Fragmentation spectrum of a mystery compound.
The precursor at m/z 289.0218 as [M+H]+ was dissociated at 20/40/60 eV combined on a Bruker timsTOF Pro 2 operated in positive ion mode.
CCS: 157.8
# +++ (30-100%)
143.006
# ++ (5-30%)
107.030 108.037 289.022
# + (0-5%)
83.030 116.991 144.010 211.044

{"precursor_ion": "C11H11ClFN2O2S+", "formula": "C11H10ClFN2O2S", "groups": "benzene ring, imidazole, aryl fluoride, aryl chloride", "smiles": "CS(=O)(=O)c1nccn1Cc1cc(Cl)ccc1F"}
